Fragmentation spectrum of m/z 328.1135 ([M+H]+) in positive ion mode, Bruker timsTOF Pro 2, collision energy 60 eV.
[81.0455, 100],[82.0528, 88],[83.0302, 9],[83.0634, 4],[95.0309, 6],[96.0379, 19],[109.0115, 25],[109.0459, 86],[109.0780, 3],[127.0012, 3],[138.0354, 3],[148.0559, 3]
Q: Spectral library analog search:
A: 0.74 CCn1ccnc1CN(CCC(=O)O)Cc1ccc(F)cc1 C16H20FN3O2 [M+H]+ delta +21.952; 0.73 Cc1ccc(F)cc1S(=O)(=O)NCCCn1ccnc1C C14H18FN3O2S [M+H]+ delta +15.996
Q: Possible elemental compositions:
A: C9H13F4N7O2 (-1.4 ppm), C14H18FN3O3S (+2.9 ppm), C11H22FN3O3S2 (-7.5 ppm), C11H19F6NOS (-9.0 ppm); 57 CHNOPSFCl formulas within 10 ppm
Q: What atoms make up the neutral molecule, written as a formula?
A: C14H18FN3O3S
Q: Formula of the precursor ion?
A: C14H19FN3O3S+
Q: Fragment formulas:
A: 109.0459 C7H6F+, 82.0528 C4H6N2+
Q: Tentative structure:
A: Cc1cc(F)ccc1S(=O)(=O)NCc1coc(CN(C)C)n1
